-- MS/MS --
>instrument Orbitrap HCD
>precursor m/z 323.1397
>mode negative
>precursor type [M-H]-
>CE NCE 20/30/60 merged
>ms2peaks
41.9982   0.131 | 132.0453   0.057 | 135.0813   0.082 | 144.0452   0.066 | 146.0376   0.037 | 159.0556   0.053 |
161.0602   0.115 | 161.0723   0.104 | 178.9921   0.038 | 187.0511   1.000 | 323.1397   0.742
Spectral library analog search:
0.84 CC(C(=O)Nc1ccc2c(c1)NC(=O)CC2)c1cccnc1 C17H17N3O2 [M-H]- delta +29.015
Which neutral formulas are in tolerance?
C19H20N2O3 (-1.3 ppm), C10H22FN6O3P (-1.6 ppm), C14H20F4N2O2 (+2.7 ppm), C16H21FN2O4 (-4.8 ppm); 22 CHNOPSFCl formulas within 5 ppm
Top-ranked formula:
C19H20N2O3
Which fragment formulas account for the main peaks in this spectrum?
187.0511 C10H7N2O2-, 161.0723 C9H9N2O-, 161.0602 C10H9O2-, 159.0556 C9H7N2O-, 144.0452 C9H6NO-, 135.0813 C9H11O-, 132.0453 C8H6NO-, 41.9982 CNO-
Characteristic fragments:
41.9982 = cyanate
SMILES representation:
c1cc(C)c(OC)cc1CC(=O)Nc1cccc2c1CCNC2=O
